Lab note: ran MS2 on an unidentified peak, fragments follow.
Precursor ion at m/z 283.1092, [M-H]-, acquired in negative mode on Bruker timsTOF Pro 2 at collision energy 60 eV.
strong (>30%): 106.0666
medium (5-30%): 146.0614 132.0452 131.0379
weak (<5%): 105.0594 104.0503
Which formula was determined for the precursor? C16H15N2O3-
Deduce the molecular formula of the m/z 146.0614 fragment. C9H8NO-
Neutral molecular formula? C16H16N2O3
Calculate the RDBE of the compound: 10
Assigned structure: Cc1ccc(CC(=O)Nc2ccc(C(=O)O)c(C)c2)cn1
